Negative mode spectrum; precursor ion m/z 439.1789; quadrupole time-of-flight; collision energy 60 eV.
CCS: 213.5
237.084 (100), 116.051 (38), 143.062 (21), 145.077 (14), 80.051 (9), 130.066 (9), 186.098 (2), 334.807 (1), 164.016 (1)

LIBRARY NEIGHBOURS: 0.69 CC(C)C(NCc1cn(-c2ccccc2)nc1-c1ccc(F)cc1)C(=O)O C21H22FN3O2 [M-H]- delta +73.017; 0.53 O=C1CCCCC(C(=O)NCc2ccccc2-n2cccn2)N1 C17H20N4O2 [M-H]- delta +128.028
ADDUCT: [M+HCOO]-
NEUTRAL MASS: 394.1805
FORMULA: C22H23FN4O2
FRAGMENTS: 237.084 C15H10FN2-, 145.077 C9H9N2-, 143.062 C9H7N2-
GROUPS: urea, benzene ring, pyrazole, aryl fluoride
SMILES: O=C(NCc1cn(-c2ccccc2)nc1-c1ccc(F)cc1)NC1CCCOC1
